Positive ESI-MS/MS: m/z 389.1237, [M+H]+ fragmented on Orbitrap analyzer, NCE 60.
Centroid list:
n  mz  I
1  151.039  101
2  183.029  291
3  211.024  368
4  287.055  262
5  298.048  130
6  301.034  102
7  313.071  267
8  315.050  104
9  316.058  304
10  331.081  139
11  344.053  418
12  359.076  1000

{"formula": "C20H20O8", "fragments": "359.076 C18H15O8+, 331.081 C17H15O7+, 313.071 C17H13O6+", "rdbe": "11", "class": "Phenylpropanoids and polyketides > Flavonoids", "np_class": "Shikimates and Phenylpropanoids; Flavonoids", "smiles": "O(C)c1c(OC)c(OC)c2c(=O)cc(-c3ccc(OC)c(O)c3)oc2c1OC", "name": "3'-Demethylnobiletin", "reported_from": "Citrus reticulata, Citrus deliciosa and 2 more"}
